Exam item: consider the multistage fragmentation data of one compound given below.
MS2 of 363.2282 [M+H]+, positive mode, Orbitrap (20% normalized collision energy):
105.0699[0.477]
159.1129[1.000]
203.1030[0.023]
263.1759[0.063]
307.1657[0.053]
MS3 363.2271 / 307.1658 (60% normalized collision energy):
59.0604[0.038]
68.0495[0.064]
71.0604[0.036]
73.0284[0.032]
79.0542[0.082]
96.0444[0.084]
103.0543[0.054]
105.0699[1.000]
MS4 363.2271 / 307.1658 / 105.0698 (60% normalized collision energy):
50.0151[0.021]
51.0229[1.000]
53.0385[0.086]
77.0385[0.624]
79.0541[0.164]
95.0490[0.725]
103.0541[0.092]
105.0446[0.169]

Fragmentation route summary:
C20H31N2O4+, minus C4H8 gives C16H23N2O4+, minus C8H14N2O4 gives C8H9+
{"formula": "C20H30N2O4", "smiles": "CCOC(=O)C1CN(C(=O)OC(C)(C)C)CC1NC(C)c1ccccc1"}
